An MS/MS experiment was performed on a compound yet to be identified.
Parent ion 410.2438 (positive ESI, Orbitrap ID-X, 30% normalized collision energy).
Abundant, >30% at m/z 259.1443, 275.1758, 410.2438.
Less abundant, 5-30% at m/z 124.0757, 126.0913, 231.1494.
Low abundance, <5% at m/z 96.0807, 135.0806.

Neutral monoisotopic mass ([M+H]+): 410.2438 - 1.0073 = 409.2365 Da
27 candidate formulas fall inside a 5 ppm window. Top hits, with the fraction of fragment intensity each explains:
C24H31N3O3 0.0 ppm, 100%
C17H31N9OS -1.7 ppm, 100%
C19H32ClN7O +2.0 ppm, 100%
Tie-break: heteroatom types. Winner C24H31N3O3 (0.0 ppm, RDBE 11); runner-up C17H31N9OS needs more element kinds.
Consistent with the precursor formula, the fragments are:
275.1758 C16H23N2O2+, loss of C8H9NO
259.1443 C15H19N2O2+, loss of C9H13NO
231.1494 C14H19N2O+, loss of C10H13NO2
126.0913 C7H12NO+, loss of C17H20N2O2
124.0757 C7H10NO+, loss of C17H22N2O2
Substructure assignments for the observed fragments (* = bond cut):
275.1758 *CN1CCC(C(=O)NCCc2ccc(OC)cc2)CC1
259.1443 *C(=O)C1CCN(CC(=O)Nc2ccc(C)cc2)CC1
231.1494 *C1CCN(CC(=O)Nc2ccc(C)cc2)CC1
Answer: C24H31N3O3, c1(OC)ccc(CCNC(=O)C2CCN(CC(=O)Nc3ccc(C)cc3)CC2)cc1
